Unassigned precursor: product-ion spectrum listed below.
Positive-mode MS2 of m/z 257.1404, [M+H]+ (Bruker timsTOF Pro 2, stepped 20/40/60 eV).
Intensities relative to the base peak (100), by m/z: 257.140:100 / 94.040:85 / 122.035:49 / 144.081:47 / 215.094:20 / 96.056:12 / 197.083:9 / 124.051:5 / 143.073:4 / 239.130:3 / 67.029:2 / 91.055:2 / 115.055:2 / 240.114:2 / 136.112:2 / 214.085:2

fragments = 144.081 C10H10N+; 122.035 C5H4N3O+; 94.040 C4H4N3+
formula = C14H16N4O
rdbe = 9
smiles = CC(C)c1ccccc1NC(=O)c1nccnc1N
